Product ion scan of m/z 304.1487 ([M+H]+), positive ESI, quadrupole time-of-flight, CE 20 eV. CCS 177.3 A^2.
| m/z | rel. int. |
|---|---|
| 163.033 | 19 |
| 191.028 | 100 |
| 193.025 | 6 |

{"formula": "C16H21N3OS", "fragments": "191.028 C9H7N2OS+; 163.033 C8H7N2S+", "groups": "amide; nitrile; thioether; pyridine", "smiles": "CC(Sc1cc(C#N)ccn1)C(=O)NC1CCCCC1C"}
